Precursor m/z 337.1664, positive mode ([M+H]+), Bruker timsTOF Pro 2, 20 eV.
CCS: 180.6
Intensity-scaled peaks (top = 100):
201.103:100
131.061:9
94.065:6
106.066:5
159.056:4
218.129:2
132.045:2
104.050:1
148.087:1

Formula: C19H20N4O2
Smiles: c1cccc(NC(=O)NC(c2ccccc2)c2noc(CCC)n2)c1
